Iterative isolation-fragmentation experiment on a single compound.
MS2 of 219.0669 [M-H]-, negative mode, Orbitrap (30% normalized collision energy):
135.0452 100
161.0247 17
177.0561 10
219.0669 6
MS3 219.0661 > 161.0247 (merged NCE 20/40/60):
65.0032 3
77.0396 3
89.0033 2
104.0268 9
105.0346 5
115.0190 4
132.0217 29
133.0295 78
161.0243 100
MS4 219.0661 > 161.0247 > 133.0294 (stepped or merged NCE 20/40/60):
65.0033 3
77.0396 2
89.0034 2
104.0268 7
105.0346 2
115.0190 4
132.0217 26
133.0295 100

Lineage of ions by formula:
C12H11O4- -(C3H6O)-> C9H5O3- -(CO)-> C8H5O2-
Formula: C12H12O4
Class: Benzenoids > Phenols
Np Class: Shikimates and Phenylpropanoids / Diarylheptanoids / Linear diarylheptanoids
Smiles: CC(=O)C=C(O)C=Cc1ccc(O)c(O)c1
Name: hispolon
Main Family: Hymenochaetaceae
